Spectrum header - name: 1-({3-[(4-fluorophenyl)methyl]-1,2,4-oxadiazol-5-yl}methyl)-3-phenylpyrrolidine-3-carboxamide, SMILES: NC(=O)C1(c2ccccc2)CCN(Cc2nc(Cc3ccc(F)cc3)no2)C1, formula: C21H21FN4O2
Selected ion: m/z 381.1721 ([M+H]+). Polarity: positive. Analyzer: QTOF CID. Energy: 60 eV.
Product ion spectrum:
**LOW (up to 5%)** 103.0550, 131.0862, 143.0736, 203.1192
**MID (5 to 30%)** 91.0549, 105.0704 [C8H9+], 109.0453 [C7H6F+], 115.0549, 117.0706, 128.0625, 129.0705, 144.0814, 158.0972, 174.0925
**HIGH (over 30%)** 146.0972
